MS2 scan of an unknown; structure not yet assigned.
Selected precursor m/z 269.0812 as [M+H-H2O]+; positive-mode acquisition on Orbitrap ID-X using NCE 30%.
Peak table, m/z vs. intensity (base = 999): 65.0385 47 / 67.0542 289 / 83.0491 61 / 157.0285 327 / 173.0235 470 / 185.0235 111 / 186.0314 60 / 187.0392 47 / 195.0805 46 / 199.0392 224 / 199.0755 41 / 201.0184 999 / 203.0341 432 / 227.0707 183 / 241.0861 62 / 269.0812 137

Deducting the [M+H-H2O]+ adduct from the precursor gives 269.0812 + 17.0033 = 286.0845 Da.
Within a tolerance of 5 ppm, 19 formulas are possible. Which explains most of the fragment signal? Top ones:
C8H16ClFN4O4 +0.3 ppm, 89%
C7H16FN4O5P +0.9 ppm, 98%
C16H14O5 +1.3 ppm, 100%
C14H16F2O2S +2.0 ppm, 88%
C10H15N4O4P +4.9 ppm, 56%
Looks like C16H14O5 is the answer: fragments fit, +1.3 ppm, RDBE 10.
Product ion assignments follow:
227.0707 C14H11O3+, loss of C2H2O
203.0341 C11H7O4+, loss of C5H6
201.0184 C11H5O4+, loss of C5H8
199.0392 C12H7O3+, loss of C4H6O
173.0235 C10H5O3+, loss of C6H8O
157.0285 C10H5O2+, loss of C6H8O2
67.0542 C5H7+, loss of C11H6O4
Natural-product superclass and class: Shikimates and Phenylpropanoids; Coumarins
Name: Heraclenin; Formula: C16H14O5; SMILES: CC1(C)OC1COc1c2occc2cc2ccc(=O)oc12
